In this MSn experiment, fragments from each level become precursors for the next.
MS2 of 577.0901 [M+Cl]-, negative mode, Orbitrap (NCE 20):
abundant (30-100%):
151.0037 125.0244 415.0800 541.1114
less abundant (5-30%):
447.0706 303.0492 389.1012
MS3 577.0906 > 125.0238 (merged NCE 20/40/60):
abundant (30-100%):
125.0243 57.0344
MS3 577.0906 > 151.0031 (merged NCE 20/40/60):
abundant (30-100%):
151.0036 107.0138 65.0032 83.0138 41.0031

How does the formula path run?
C30H22ClO10- -(C24H17ClO7)-> C6H5O3-
C30H22ClO10- -(C23H19ClO6)-> C7H3O4-
FORMULA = C30H22O10
SMILES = O=C1CC(c2ccc(O)cc2)Oc2c1c(O)cc(O)c2C1C(=O)c2c(O)cc(O)cc2OC1c1ccc(O)cc1
MAIN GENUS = Garcinia
